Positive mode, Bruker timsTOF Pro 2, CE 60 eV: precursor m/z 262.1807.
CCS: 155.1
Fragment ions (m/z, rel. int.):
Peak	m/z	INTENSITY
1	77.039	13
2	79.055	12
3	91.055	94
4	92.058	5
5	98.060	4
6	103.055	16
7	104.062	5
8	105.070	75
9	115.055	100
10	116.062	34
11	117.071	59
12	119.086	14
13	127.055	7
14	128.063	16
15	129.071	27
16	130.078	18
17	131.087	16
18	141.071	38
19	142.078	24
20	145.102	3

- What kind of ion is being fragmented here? [M+H]+
- Formulas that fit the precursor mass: C9H23N7S (-0.5 ppm), C16H23NO2 (+2.1 ppm), C13H24FNO3 (-2.3 ppm), C11H24ClN5 (+5.4 ppm), C9H20FN7O (+8.0 ppm)
- What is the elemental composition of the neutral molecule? C16H23NO2
- Precursor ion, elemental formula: C16H24NO2+
- Canonical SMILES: Cc1ccccc1C1(C(=O)NC(C)C)CCOCC1
